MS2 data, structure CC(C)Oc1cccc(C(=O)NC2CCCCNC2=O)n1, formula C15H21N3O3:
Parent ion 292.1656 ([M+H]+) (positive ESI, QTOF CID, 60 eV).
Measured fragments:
mz,intensity,formula
66.035,4,C4H4N+
84.082,100,C5H10N+
94.029,33,C5H4NO+
103.030,4,C6H3N2+
121.040,5,C6H5N2O+
